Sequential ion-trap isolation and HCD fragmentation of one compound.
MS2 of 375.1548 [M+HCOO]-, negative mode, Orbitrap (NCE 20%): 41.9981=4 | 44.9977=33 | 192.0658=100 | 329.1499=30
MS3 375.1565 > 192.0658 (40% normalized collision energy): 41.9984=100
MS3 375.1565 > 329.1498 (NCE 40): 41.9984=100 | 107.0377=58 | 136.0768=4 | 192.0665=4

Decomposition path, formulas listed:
C19H23N2O6- -(C9H13NO3)-> C10H10NO3-
C19H23N2O6- -(CH2O2)-> C18H21N2O4-
formula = C18H22N2O4
smiles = O(CC)c1ccc(NC(=O)NCC2(O)CCCc3occc32)cc1
